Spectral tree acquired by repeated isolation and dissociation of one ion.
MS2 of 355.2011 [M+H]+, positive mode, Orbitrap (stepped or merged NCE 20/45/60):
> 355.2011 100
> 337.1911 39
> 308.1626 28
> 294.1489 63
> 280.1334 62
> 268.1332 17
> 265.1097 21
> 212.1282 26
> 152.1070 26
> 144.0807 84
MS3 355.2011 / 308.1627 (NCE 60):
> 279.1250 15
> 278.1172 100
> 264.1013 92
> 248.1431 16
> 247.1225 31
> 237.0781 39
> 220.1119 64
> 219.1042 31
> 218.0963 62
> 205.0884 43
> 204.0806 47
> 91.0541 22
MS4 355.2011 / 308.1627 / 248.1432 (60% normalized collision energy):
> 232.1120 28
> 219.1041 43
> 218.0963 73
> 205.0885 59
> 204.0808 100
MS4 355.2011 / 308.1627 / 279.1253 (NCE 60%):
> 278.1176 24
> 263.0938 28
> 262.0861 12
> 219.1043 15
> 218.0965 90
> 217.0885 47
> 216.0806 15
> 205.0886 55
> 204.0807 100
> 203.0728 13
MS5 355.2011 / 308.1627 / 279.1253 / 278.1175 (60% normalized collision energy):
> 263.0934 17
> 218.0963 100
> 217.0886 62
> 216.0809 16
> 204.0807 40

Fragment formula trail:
C21H27N2O3+, minus CH5NO gives C20H22NO2+, minus C2H4O2 gives C18H18N+
C21H27N2O3+, minus CH5NO gives C20H22NO2+, minus C2H5 gives C18H17NO2+, minus H gives C18H16NO2+
Q: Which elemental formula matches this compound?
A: C21H26N2O3
Q: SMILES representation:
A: CCC12CCCN3CCc4c(n(c5ccccc45)C(O)(C(=O)OC)C1)C32
Q: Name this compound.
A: vincamine
